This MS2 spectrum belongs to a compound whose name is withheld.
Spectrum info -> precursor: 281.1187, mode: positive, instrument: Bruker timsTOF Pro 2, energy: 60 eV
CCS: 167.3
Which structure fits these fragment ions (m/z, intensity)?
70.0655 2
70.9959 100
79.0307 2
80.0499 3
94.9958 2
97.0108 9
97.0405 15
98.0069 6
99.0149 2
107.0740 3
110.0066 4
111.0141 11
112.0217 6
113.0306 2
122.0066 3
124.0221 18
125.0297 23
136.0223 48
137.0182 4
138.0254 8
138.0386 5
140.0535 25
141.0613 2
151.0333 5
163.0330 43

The [M+H]+ assignment implies a neutral mass of 281.1187 - 1.0073 = 280.1114 Da.
Filtering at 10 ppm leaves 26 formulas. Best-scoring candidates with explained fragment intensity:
C8H17FN6O2S -1.2 ppm, 72%
C11H16N6OS +2.8 ppm, 99%
C9H21N4O2PS -3.1 ppm, 71%
Selected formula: C11H16N6OS (error +2.8 ppm, RDBE 7).
Working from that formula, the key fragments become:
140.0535 C7H10NS+, loss of C4H7N5O
125.0297 C6H7NS+, loss of C5H10N5O
124.0221 C6H6NS+, loss of C5H11N5O
111.0141 C5H5NS+, loss of C6H12N5O
97.0108 C5H5S+, loss of C6H12N6O
The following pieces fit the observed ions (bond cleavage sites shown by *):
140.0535 *Cc1csc(CCC)n1
125.0297 *c1csc(CCC)n1
124.0221 *c1csc(CCC)n1
Taken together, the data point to CCCc1nc(Cn2cc(CNC(N)=O)nn2)cs1 (C11H16N6OS).
